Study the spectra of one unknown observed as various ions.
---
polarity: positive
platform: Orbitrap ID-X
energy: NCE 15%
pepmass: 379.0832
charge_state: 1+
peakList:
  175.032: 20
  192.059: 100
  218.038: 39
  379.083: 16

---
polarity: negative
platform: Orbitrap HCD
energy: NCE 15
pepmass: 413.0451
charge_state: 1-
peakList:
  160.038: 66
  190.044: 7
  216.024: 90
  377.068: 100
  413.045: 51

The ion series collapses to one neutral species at 378.0759 from 379.0832 as [M+H]+, 378.0757 from 413.0451 as [M+Cl]-.
{"formula": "C17H13F3N4OS", "fragments": "from the [M+Cl]- precursor, 377.068 C17H12F3N4OS-; 216.024 C10H6N3OS-; 160.038 C7H5F3N-", "smiles": "O=C(NCc1nccnc1-c1ccsc1)Nc1ccc(C(F)(F)F)cc1"}
